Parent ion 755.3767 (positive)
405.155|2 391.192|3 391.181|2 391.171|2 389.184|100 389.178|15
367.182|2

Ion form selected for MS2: [2M+Na]+
What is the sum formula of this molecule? C22H26N2O3
Precursor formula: C44H52N4NaO6+
Which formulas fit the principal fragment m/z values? 389.184 C22H26N2NaO3+
Instrument: Bruker timsTOF Pro 2
Energy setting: 40 eV
Collision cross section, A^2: 269.2
